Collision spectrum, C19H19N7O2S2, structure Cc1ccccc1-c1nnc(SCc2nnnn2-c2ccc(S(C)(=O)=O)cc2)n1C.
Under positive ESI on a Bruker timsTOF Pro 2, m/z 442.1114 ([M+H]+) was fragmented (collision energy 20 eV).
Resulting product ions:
strong (>30%): 145.077 218.076 [C11H12N3S+]
medium (5-30%): 206.075 [C10H12N3S+] 209.039 442.112 [C19H20N7O2S2+]
weak (<5%): 118.066 205.068 335.121
CCS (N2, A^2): 195.3
